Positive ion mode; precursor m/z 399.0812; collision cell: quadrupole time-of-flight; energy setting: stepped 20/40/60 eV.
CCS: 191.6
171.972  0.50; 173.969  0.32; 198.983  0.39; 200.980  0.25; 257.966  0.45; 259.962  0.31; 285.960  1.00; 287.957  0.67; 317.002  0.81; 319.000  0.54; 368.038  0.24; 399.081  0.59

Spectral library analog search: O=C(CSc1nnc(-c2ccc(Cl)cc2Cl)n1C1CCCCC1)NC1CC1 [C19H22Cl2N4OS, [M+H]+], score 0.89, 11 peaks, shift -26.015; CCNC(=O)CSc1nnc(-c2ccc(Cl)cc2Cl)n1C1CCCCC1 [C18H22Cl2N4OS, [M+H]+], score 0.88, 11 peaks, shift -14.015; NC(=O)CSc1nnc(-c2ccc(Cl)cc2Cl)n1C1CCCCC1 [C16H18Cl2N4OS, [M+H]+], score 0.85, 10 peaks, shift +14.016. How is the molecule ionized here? [M+H]+. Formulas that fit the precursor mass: C10H20ClFN2O11 (-0.1 ppm), C17H20Cl2N4OS (+1.1 ppm), C15H10N8O6 (+4.0 ppm), C20H12F2N2O5 (+6.3 ppm), C9H21Cl2FN6O4S (+8.3 ppm); 230 CHNOPSFCl formulas within 10 ppm. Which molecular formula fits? C17H20Cl2N4OS. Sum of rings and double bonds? 9. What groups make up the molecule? amide; thioether; benzene ring; aryl chloride. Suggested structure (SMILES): CNC(=O)CSc1nnc(-c2ccc(Cl)cc2Cl)n1C1CCCCC1.
